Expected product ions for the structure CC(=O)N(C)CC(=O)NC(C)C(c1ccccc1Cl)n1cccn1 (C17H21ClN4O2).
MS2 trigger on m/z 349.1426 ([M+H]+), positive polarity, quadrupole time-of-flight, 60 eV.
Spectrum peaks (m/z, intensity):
1) 168.058   100
2) 153.035   4
3) 151.032   15
4) 133.089   12
5) 132.082   50
6) 125.017   9
7) 118.066   5
8) 117.059   22
9) 116.063   47
10) 115.055   50
11) 114.056   23
12) 86.061   47
Ion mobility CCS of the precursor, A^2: 175.8
